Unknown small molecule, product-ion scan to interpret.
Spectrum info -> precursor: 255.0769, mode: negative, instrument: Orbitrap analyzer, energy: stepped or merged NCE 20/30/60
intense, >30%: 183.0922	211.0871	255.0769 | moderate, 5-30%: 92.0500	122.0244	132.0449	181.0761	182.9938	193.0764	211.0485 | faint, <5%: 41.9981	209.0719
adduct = [M-H]-
formula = C14H12N2O3
groups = carboxylic acid, amide, benzene ring, pyridine
smiles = c1(NC(=O)c2ccncc2)c(C)cccc1C(=O)O
name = 3-methyl-2-(pyridine-4-amido)benzoic acid
